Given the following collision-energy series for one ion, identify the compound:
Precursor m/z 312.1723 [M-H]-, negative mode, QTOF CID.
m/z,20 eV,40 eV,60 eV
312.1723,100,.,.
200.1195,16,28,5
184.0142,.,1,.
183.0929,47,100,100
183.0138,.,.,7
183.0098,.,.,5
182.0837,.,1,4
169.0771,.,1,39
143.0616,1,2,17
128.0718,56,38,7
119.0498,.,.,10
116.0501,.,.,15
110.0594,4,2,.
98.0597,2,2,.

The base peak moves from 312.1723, C18H22N3O2-, at the lowest energy to 183.0929, C12H11N2-, at the highest.
- Give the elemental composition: C18H23N3O2
- Structure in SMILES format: c1(C(CC)NC(=O)CC2CCCO2)nc(-c2ccccc2)c[nH]1
